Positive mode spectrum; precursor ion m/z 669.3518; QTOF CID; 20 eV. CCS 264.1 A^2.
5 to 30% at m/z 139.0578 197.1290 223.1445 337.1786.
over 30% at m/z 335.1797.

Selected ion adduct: [2M+H]+
Neutral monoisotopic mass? 334.1715
Molecular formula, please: C18H26N2O2S
Product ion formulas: 223.1445 C12H19N2O2+, 197.1290 C10H17N2O2+, 139.0578 C8H11S+
Translate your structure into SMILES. Cc1cc(C(C)NC(=O)NCC23CC2COC32CCC2)c(C)s1
